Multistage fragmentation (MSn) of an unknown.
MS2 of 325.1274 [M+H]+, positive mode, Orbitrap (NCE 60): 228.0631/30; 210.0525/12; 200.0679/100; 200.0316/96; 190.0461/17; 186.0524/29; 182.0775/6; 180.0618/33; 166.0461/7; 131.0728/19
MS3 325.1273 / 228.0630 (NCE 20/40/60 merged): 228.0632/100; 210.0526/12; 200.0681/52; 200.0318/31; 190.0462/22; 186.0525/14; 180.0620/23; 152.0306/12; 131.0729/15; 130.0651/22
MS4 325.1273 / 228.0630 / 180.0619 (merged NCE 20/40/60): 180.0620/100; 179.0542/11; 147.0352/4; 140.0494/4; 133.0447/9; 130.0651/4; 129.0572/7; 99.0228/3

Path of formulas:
C15H16F3N4O+, minus C4H7N3 gives C11H9F3NO+, minus CHFO gives C10H8F2N+
1. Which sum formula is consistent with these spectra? C15H15F3N4O
2. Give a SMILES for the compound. O=C(CCn1ccnn1)N1CCCc2cc(C(F)(F)F)ccc21
